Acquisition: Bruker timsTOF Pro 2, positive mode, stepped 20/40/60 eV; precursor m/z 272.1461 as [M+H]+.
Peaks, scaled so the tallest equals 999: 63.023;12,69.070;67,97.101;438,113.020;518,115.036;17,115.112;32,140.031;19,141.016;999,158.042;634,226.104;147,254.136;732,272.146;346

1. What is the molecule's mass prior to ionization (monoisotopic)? 271.1384
2. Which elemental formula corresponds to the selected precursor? C14H20F2NO2+
3. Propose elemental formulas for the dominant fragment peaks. 254.136 C14H18F2NO+; 226.104 C12H14F2NO+; 158.042 C7H6F2NO+; 141.016 C7H3F2O+; 115.112 C7H15O+; 113.020 C6H3F2+; 97.101 C7H13+; 69.070 C5H9+
4. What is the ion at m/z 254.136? C14H18F2NO+
5. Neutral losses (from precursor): H2O (water) to 254.136
6. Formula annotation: C14H19F2NO2
7. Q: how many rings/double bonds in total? 5
8. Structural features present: amide; alcohol; benzene ring; aryl fluoride
9. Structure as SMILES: O=C(NC(CCO)C(C)(C)C)c1ccc(F)c(F)c1
